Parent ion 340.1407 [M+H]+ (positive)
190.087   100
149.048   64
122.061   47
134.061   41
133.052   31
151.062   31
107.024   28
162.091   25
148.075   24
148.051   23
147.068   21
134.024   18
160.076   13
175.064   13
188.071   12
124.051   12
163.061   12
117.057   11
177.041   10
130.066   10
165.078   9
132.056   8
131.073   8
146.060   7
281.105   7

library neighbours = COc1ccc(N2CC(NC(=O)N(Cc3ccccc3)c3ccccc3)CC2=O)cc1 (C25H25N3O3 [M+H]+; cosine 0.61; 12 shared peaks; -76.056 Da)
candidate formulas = C17H17N5O3 (+0.8 ppm), C10H23ClN7O2P (-1.5 ppm), C13H25NO7S (-5.2 ppm), C10H22N5O6P (+7.8 ppm), C12H23F2N5S2 (-8.5 ppm); 49 CHNOPSFCl formulas within 10 ppm
formula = C17H17N5O3
smiles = c1(NC2CC(=O)N(c3ccc(OC)cc3)C2)ncnc2onc(C)c12
instrument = Bruker timsTOF Pro 2
collision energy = 40 eV
ccs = 187.8
